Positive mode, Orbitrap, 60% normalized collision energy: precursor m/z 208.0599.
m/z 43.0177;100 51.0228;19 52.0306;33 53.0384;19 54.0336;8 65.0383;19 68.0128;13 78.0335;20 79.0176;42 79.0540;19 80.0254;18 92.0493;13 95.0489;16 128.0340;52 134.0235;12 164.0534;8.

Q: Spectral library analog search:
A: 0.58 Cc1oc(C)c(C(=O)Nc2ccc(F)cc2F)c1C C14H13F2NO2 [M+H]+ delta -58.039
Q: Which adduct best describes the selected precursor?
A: [M+H]+
Q: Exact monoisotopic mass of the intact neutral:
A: 207.0532
Q: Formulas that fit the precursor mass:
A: C8H11F2NOS (-1.5 ppm), C5H10ClN5O2 (+1.6 ppm), C10H9NO4 (-2.6 ppm), C5H9F4NO3 (+3.7 ppm); 5 CHNOPSFCl formulas within 5 ppm
Q: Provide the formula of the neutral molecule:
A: C10H9NO4
Q: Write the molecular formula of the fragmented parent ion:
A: C10H10NO4+
Q: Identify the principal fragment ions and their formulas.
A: 79.0176 C5H3O+, 65.0383 C5H5+, 53.0384 C4H5+, 52.0306 C4H4+, 51.0228 C4H3+
Q: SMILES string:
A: Cc1cc(-c2oc(C)cc2C(=O)O)no1
Q: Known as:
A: 5-Methyl-2-(5-methyl-1,2-oxazol-3-yl)furan-3-carboxylic acid
